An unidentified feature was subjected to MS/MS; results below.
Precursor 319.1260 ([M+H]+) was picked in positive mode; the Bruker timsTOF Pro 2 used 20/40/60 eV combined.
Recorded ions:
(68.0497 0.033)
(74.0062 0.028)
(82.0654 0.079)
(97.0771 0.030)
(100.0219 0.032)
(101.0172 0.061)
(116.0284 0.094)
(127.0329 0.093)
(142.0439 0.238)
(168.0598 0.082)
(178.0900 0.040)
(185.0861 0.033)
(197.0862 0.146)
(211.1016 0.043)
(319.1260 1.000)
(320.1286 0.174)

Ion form [M+H]+; neutral M computed as 319.1260 - 1.0073 = 318.1187.
Accurate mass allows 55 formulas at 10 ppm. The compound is C12H22N4O2S2 (+1.0 ppm, 4 rings plus double bonds).
Main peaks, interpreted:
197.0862 C8H13N4S+, loss of C4H10O2S
168.0598 C7H10N3S+, loss of C5H13NO2S
142.0439 C5H8N3S+, loss of C7H15NO2S
127.0329 C5H7N2S+, loss of C7H16N2O2S
116.0284 C3H6N3S+, loss of C9H17NO2S
Parts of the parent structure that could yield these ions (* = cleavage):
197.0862 *CN1CCN(c2nc(C)ns2)CC1
168.0598 *CCN(CC*)c1nc(C)ns1
116.0284 *N(*)c1nc(C)ns1
We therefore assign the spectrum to CCCS(=O)(=O)CCN1CCN(c2nc(C)ns2)CC1, a compound of formula C12H22N4O2S2.
